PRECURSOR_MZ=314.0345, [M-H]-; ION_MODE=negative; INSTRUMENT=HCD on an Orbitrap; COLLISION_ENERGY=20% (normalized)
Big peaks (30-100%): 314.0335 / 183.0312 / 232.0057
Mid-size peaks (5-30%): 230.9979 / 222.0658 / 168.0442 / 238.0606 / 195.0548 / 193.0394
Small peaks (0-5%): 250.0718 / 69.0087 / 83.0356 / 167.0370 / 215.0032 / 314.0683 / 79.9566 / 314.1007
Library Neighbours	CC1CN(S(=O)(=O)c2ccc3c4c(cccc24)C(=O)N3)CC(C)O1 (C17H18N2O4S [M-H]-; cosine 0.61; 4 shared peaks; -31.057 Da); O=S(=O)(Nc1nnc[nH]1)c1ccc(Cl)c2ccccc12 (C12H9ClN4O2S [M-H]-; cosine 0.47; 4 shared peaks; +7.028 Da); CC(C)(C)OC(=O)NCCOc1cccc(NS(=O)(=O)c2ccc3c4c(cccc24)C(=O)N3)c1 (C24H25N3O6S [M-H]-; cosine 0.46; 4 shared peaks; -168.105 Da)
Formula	C13H9N5O3S
Precursor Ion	C13H8N5O3S-
Fragments	232.0057 C11H6NO3S-
Smiles	c1(NS(=O)(=O)c2ccc3c4c(cccc24)C(=O)N3)ncn[nH]1
Name	2-oxo-N-(1H-1,2,4-triazol-5-yl)-1,2-dihydrobenzo[cd]indole-6-sulfonamide
